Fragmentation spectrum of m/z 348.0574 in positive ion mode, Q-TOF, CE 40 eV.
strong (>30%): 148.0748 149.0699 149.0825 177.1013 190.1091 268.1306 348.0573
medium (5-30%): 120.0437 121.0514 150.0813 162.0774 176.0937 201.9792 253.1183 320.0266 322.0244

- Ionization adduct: [M+H]+
- Monoisotopic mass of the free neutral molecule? 347.0494
- Molecular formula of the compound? C13H14BrN7
- Identify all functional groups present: imidazole, pyrimidine, aryl bromide
- Report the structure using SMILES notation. CCn1cnc2c(N(C)Cc3ncc(Br)cn3)ncnc21
